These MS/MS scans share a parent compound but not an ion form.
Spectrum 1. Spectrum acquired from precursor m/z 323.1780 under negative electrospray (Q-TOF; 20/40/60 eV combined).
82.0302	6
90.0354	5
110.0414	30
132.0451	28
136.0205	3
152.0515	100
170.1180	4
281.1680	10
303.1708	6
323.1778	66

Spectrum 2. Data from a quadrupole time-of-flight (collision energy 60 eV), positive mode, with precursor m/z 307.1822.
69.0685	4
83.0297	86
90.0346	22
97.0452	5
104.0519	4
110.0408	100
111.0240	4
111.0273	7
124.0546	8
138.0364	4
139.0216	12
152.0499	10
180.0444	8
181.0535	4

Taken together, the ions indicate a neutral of 324.1853 from 323.1780 as [M-H]-, 324.1855 from 307.1822 as [M+H-H2O]+.
1. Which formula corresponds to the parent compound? C17H25FN2O3
2. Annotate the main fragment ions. from the [M+H-H2O]+ precursor, 181.0535 C9H8FNO2+, 138.0364 C7H5FNO+, 124.0546 C7H7FN+, 110.0408 C6H5FN+, 97.0452 C6H6F+
3. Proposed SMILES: CC(=O)Nc1ccc(F)c(C(=O)NCC(C)(O)CCC(C)C)c1
